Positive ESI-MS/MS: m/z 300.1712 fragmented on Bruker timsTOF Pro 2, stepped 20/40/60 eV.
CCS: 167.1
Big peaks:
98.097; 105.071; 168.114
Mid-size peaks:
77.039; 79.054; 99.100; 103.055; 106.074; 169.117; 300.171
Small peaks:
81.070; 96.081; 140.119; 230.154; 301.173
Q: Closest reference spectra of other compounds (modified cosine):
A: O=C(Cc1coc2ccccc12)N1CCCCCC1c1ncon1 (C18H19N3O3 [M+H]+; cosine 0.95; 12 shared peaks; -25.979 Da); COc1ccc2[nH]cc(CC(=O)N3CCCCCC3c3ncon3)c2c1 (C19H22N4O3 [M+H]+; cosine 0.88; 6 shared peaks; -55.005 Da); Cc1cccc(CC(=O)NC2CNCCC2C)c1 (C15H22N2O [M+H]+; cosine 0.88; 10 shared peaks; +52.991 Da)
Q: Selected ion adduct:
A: [M+H]+
Q: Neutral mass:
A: 299.1634
Q: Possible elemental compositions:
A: C12H24F3N3S (-1.3 ppm), C8H23FN7O2P (+1.5 ppm), C17H21N3O2 (+1.8 ppm), C11H26ClN3O4 (+9.2 ppm); 23 CHNOPSFCl formulas within 10 ppm
Q: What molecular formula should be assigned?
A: C17H21N3O2
Q: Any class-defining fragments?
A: 77.039 = phenyl
Q: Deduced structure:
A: Cc1cccc(CC(=O)N2CCCCCC2c2ncon2)c1
